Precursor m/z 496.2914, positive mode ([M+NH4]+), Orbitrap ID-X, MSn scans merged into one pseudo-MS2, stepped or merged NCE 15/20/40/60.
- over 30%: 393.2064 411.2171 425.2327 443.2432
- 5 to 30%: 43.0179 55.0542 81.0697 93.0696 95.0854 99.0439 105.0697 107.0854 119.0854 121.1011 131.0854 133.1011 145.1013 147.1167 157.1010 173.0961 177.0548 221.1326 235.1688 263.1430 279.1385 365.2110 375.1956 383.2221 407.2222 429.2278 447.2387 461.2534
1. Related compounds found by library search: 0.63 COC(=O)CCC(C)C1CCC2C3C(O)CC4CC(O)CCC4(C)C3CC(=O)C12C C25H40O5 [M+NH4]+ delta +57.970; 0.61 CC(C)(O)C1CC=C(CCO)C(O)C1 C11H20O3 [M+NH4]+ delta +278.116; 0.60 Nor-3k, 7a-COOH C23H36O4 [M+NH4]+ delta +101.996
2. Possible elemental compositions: C17H38ClF3N8S (-1.0 ppm), C18H40ClFN4O7 (+1.3 ppm), C20H39F4N2O4P (-1.6 ppm), C26H38O8 (+1.9 ppm), C28H30N8 (-3.7 ppm); 76 CHNOPSFCl formulas within 5 ppm
3. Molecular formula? C26H38O8
4. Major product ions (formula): 443.2432 C26H35O6+; 425.2327 C26H33O5+; 411.2171 C25H31O5+; 393.2064 C25H29O4+; 365.2110 C24H29O3+
5. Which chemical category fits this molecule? Fatty Acyls / Eicosanoids
6. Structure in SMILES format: C=C1CC2C(C)(CCC(=O)O)C(C(C)(C)O)CCC2(C)C2(C(=O)OC)C(=O)C(C)(O)C(=O)C12C
